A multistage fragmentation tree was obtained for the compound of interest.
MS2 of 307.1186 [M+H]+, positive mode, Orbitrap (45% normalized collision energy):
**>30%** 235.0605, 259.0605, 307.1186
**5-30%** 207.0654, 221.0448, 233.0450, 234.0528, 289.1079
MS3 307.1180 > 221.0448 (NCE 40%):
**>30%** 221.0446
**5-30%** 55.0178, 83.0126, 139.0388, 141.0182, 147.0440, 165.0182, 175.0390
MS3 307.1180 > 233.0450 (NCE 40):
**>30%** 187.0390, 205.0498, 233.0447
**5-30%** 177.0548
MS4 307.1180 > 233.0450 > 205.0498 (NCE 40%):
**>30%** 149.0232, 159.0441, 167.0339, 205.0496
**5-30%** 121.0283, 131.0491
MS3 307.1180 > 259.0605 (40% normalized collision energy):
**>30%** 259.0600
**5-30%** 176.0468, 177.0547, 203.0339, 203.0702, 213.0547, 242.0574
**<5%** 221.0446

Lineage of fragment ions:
C16H19O6+ -(C5H10O)-> C11H9O5+
C16H19O6+ -(C4H10O)-> C12H9O5+ -(CO)-> C11H9O4+
C16H19O6+ -(C2H8O)-> C14H11O5+
1. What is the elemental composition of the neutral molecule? C16H18O6
2. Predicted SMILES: COc1c2c(cc3oc(CO)cc(=O)c13)OC(C(C)(C)O)C2
3. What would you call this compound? Cimifugin
